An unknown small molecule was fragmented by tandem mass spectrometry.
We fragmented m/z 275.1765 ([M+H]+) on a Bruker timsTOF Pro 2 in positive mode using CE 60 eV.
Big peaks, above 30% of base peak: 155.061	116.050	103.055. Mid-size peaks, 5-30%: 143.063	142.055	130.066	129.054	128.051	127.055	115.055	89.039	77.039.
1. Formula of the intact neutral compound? C16H22N2O2
2. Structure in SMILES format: CC(C)(O)CCN1CCOC(c2cccc(C#N)c2)C1
